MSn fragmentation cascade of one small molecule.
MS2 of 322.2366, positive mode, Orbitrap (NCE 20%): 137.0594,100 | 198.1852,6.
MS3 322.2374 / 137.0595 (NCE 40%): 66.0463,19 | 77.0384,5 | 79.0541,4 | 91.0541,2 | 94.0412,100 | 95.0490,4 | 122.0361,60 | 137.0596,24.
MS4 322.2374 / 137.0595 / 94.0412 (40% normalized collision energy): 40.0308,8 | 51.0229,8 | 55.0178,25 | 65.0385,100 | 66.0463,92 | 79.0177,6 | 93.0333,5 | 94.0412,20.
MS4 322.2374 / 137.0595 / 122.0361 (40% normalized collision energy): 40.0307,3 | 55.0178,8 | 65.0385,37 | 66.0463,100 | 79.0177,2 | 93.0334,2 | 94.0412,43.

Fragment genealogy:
C19H32NO3+, minus C11H23NO gives C8H9O2+, minus C2H3O gives C6H6O+
C19H32NO3+, minus C11H23NO gives C8H9O2+, minus CH3 gives C7H6O2+
ADDUCT: [M+H]+
FORMULA: C19H31NO3
CLASS: Benzenoids / Phenols
NAME: homodihydrocapsaicin
SMILES: COc1cc(CNC(=O)CCCCCCCC(C)C)ccc1O
MAIN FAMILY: Solanaceae
